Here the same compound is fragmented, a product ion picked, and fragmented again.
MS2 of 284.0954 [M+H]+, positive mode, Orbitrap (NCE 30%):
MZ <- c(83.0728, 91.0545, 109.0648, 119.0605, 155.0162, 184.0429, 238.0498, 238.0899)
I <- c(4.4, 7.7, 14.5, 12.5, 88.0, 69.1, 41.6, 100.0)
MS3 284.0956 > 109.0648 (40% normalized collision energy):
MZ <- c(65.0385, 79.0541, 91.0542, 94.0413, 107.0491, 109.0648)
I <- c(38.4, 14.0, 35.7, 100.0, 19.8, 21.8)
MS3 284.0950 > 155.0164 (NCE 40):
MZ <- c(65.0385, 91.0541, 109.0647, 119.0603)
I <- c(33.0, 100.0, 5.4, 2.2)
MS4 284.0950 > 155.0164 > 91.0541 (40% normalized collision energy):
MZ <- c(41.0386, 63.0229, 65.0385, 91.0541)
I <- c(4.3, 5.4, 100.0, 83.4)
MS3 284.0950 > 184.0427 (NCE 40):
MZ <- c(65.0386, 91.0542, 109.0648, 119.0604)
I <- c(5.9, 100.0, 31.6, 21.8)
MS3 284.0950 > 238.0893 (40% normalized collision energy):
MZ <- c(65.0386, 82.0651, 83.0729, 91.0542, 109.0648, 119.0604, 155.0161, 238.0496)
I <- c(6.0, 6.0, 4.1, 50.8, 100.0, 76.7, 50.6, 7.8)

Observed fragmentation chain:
C13H18NO4S+ -(C6H11NO2)-> C7H7O2S+ -(O2S)-> C7H7+
C13H18NO4S+ -(C5H8O2)-> C8H10NO2S+
C13H18NO4S+ -(CH2O2)-> C12H16NO2S+
formula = C13H17NO4S
smiles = Cc1ccc(S(=O)(=O)N2CCCC(C(=O)O)C2)cc1
